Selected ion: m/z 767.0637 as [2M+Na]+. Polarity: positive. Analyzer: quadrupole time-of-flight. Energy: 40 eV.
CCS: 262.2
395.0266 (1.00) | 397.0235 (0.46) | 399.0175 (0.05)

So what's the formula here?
C15H17ClN2O3S2
